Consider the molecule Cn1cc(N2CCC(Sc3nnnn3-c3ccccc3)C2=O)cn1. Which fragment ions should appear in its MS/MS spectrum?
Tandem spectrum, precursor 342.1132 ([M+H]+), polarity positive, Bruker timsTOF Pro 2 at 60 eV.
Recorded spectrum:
81.0456	10
83.0615	7
95.0611	14
96.0450	8
108.0564	100
109.0766	7
110.0723	52
122.0727	8
134.0721	9
136.0877	30
162.0668	11
164.0824	19
Collision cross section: 180.5
